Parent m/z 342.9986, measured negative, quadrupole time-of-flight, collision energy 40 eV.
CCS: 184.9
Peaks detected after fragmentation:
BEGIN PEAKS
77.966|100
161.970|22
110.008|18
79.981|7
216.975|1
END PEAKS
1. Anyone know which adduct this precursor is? [M-H]-
2. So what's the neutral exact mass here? 344.0056
3. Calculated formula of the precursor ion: C13H12ClN2O3S2-
4. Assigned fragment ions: 161.970 C4H4NO2S2-, 110.008 C5H4NS-, 77.966 NO2S-
5. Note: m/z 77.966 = NO2S-
6. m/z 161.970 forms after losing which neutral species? C9H8ClNO
7. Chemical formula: C13H13ClN2O3S2
8. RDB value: 8
9. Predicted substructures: amide, sulfonamide, benzene ring, thiophene, aryl chloride
10. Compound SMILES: Cc1ccc(C(=O)NCc2ccc(S(N)(=O)=O)s2)c(Cl)c1
11. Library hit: 2-chloro-4-methyl-N-[(5-sulfamoylthiophen-2-yl)methyl]benzamide
